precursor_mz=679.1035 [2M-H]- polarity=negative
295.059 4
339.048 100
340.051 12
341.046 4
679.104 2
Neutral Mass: 340.0551
Formula: C14H16N2O4S2
Precursor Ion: C28H31N4O8S4-
Instrument: Bruker timsTOF Pro 2
Collision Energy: 20 eV
Ccs: 236.9
